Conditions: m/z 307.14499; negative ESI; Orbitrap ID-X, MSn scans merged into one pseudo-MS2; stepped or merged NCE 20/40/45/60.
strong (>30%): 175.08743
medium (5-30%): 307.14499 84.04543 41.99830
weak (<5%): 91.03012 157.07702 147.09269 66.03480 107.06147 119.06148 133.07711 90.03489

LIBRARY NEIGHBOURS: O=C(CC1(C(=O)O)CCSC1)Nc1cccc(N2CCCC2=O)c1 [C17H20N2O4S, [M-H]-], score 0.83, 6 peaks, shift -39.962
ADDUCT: [M-H]-
FORMULA: C19H20N2O2
PRECURSOR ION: C19H19N2O2-
DIAGNOSTIC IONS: 41.99830 = cyanate
GROUPS: amide; lactam; benzene ring
SMILES: O=C(CCc1ccccc1)Nc1cccc(N2CCCC2=O)c1
NAME: N-[3-(2-oxopyrrolidin-1-yl)phenyl]-3-phenylpropanamide
